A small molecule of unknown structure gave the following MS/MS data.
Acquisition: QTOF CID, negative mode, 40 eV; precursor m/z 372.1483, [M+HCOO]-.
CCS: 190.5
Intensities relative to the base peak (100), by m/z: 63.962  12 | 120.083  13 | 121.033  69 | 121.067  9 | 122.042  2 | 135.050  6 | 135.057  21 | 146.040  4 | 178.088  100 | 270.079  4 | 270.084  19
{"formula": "C16H25NO4S", "smiles": "Cc1cccc(C)c1OCC(=O)NCCS(=O)(=O)C(C)(C)C"}
